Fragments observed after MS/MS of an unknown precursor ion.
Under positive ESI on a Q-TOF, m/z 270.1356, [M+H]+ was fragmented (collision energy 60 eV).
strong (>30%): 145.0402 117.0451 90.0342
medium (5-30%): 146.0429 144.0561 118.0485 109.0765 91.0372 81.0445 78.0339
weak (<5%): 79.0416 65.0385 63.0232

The [M+H]+ assignment implies a neutral mass of 270.1356 - 1.0073 = 269.1283 Da.
15 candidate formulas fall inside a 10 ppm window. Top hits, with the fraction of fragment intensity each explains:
C6H17ClFN9 +1.4 ppm, 58%
C11H16FN5O2 -1.8 ppm, 88%
C14H15N5O +2.5 ppm, 92%
In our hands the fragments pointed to C14H15N5O: +2.5 ppm, RDBE 10.
Main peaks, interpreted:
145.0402 C8H5N2O+, loss of C6H11N3
144.0561 C8H6N3+, loss of C6H10N2O
117.0451 C7H5N2+, loss of C7H11N3O
90.0342 C6H4N+, loss of C8H12N4O
81.0445 C4H5N2+, loss of C10H11N3O
Substructure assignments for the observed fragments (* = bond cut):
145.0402 *C(=O)c1cn2ccccc2n1
117.0451 *c1cn2ccccc2n1
81.0445 *Cn1cccn1
The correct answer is N-[3-(1H-pyrazol-1-yl)propyl]imidazo[1,2-a]pyridine-2-carboxamide, C14H15N5O, SMILES O=C(NCCCn1cccn1)c1cn2ccccc2n1.
